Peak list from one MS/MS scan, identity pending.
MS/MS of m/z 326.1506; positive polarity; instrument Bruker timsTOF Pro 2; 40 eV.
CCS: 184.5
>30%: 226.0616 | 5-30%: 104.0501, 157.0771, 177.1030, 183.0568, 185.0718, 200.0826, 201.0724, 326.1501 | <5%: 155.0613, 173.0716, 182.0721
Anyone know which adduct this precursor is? [M+H]+
Neutral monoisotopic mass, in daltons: 325.1426
Report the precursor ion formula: C18H20N3O3+
Which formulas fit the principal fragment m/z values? 200.0826 C11H10N3O+; 185.0718 C11H9N2O+; 183.0568 C11H7N2O+; 182.0721 C11H8N3+; 173.0716 C10H9N2O+; 157.0771 C10H9N2+; 155.0613 C10H7N2+; 104.0501 C7H6N+
Write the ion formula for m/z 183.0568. C11H7N2O+
Which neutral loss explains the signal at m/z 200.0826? C7H10O2
Elemental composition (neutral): C18H19N3O3
What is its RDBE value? 11
What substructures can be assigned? carboxylic acid; amide; benzene ring; pyrimidine
Proposed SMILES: O=C(NC1CCCCC1C(=O)O)c1cnc(-c2ccccc2)nc1
